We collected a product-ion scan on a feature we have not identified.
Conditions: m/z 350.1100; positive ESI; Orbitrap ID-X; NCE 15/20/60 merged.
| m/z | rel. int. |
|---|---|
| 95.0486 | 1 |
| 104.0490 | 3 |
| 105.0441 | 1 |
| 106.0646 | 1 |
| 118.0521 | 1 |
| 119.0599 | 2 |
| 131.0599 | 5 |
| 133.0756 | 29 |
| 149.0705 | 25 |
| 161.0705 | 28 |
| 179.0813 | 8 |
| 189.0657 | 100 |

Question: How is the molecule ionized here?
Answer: [M+H]+
Question: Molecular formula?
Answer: C17H14F3N3O2
Question: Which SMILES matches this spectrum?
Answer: Cc1cc(C)n(CC(=O)Nc2ccccc2C(F)(F)F)c(=O)c1C#N
